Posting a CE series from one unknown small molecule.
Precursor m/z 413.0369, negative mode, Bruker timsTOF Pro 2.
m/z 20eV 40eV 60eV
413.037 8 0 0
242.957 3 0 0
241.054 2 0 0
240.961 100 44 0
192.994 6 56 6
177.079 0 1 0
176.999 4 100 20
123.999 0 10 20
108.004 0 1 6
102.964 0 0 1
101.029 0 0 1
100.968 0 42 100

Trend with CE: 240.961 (C7H4F3O2S2-) dominant early, 100.968 (CF3S-) dominant late.
1. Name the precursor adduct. [M-H]-
2. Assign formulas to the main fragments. 240.961 C7H4F3O2S2-, 176.999 C7H4F3S-, 100.968 CF3S-
3. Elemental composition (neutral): C16H13F3N4O2S2
4. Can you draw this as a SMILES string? O=S(=O)(Nc1cn(Cc2ccccc2)nn1)c1ccc(SC(F)(F)F)cc1
